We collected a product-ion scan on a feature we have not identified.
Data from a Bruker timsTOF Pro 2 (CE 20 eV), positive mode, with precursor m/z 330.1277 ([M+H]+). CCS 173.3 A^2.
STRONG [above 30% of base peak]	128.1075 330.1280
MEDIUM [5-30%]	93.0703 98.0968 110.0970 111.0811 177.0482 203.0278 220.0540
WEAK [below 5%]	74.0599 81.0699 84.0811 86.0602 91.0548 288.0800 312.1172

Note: [M+H]+ assumed; M = 330.1277 - 1.0073 = 329.1204 Da.
Of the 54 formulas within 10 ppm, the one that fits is C17H19N3O2S (+1.9 ppm, RDBE 10).
Identify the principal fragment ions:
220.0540 C10H10N3OS+, loss of C7H10O
128.1075 C7H14NO+, loss of C10H6N2OS
111.0811 C7H11O+, loss of C10H9N3OS
110.0970 C7H12N+, loss of C10H8N2O2S
93.0703 C7H9+, loss of C10H11N3O2S
Product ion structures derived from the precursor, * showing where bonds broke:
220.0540 *NC(=O)Nc1csnc1-c1ccccc1
128.1075 *NC1CCOC1C1CC1
111.0811 *C1CCOC1C1CC1
The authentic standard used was rac-3-[(2R,3S)-2-cyclopropyloxolan-3-yl]-1-(3-phenyl-1,2-thiazol-4-yl)urea, C17H19N3O2S, SMILES O=C(Nc1csnc1-c1ccccc1)NC1CCOC1C1CC1.
